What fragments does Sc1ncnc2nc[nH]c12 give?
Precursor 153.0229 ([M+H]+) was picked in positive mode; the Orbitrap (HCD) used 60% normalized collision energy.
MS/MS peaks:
119.0355|100 <C5H3N4+> / 92.0245|67 / 67.0291|30 / 126.0124|16 / 65.0135|16 / 99.0013|13 / 71.9903|10 / 44.9794|10 / 46.9951|5
